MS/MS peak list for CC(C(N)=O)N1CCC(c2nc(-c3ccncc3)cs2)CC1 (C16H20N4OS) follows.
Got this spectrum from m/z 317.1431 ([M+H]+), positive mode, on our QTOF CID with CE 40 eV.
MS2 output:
- medium: 110.097,176.041,246.107
- tall: 272.122,215.065,189.049,229.080,203.064
CCS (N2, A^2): 175.0
